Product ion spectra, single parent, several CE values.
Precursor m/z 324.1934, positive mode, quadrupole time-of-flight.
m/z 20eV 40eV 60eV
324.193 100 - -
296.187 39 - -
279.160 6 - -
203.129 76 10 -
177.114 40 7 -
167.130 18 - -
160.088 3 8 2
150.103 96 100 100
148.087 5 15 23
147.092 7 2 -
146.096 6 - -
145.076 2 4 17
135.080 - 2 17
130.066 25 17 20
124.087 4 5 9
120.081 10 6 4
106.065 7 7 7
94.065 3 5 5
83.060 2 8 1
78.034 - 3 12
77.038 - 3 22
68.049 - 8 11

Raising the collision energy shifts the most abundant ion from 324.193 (C17H22N7+) to 150.103 (C8H12N3+).
1. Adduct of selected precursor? [M+H]+
2. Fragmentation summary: 203.129 C11H15N4+, 177.114 C9H13N4+, 167.130 C8H15N4+, 150.103 C8H12N3+, 148.087 C8H10N3+, 135.080 C7H9N3+, 77.038 C6H5+, 68.049 C4H6N+
3. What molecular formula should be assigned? C17H21N7
4. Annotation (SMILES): c1(CC)nc2n(n1)CC(NCc1cn(-c3ccccc3)nn1)CC2
